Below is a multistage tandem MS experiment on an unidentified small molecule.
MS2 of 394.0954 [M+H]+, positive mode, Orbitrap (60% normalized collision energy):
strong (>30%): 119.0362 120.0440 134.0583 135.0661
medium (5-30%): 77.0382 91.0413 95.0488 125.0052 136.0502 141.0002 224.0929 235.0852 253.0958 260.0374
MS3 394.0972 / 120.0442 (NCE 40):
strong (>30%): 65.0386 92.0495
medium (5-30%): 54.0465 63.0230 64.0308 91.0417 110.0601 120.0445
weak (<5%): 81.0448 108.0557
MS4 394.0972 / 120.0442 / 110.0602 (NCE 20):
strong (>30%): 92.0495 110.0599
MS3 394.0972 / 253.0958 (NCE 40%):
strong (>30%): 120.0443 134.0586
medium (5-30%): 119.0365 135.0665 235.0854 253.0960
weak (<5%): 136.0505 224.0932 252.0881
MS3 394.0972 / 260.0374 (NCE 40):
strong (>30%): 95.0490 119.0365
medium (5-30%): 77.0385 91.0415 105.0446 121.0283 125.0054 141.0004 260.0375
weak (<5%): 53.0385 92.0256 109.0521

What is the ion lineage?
C19H16N5O3S+, minus C12H10N4O2S gives C7H6NO+
C19H16N5O3S+, minus C6H5O2S gives C13H11N5O+
C19H16N5O3S+, minus C6H6N4 gives C13H10NO3S+
1. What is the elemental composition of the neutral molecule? C19H15N5O3S
2. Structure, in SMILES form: O=C(Nc1nc2ccncc2[nH]1)c1ccc(NS(=O)(=O)c2ccccc2)cc1
